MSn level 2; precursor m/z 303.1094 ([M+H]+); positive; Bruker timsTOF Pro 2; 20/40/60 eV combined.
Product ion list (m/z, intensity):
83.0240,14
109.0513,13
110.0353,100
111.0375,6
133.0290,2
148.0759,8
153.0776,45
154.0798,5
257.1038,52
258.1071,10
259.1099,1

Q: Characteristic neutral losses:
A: CH2O2 (formic acid (or H2O + CO)) to 257.1038
Q: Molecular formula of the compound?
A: C14H14N4O4
Q: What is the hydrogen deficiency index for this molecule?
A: 10
Q: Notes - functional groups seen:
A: carboxylic acid, amide, benzene ring
Q: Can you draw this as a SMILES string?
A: C1CN(C(=O)c2cnn(C)n2)C(C(=O)O)c2ccccc2O1
